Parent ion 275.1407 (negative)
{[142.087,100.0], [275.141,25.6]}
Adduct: [M-H]-
Candidate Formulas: C15H20N2O3 (+2.1 ppm), C13H22F2N2S (+2.9 ppm), C8H17FN8O2 (+7.7 ppm); 13 CHNOPSFCl formulas within 10 ppm
Formula: C15H20N2O3
Precursor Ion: C15H19N2O3-
Fragments: 142.087 C7H12NO2-
Smiles: Cc1ccncc1CC(=O)N1CCC(C)(C(=O)O)CC1
Instrument: Bruker timsTOF Pro 2
Collision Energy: 20 eV
Ccs: 171.9
